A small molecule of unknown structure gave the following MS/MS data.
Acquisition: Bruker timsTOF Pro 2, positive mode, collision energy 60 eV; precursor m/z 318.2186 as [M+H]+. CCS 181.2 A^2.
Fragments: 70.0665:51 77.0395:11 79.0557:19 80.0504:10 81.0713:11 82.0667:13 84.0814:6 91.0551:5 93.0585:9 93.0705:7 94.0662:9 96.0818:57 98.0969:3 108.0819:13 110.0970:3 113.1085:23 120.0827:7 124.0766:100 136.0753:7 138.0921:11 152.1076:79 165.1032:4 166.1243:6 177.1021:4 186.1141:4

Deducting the [M+H]+ adduct from the precursor gives 318.2186 - 1.0073 = 317.2113 Da.
Even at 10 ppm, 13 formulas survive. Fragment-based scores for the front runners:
C18H27N3O2 +3.1 ppm, 99%
C11H24FN9O +8.0 ppm, 100%
C13H25F2N7 -8.3 ppm, 99%
Tie-break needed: C18H27N3O2 = C11H24FN9O on fragment coverage. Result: C18H27N3O2 (+3.1 ppm, RDBE 7).
Fragment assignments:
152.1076 C9H14NO+, loss of C9H14N2O
124.0766 C7H10NO+, loss of C11H18N2O
113.1085 C6H13N2+, loss of C12H15NO2
96.0818 C6H10N+, loss of C12H18N2O2
70.0665 C4H8N+, loss of C14H20N2O2
The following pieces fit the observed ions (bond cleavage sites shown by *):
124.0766 *c1noc2c1CCCC2
113.1085 *CN1CCC(N*)CC1
96.0818 *CN1CCC(*)CC1
Assigned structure O=C(NC1CCN(Cc2noc3c2CCCC3)CC1)C1CCC1; molecular formula C18H27N3O2.
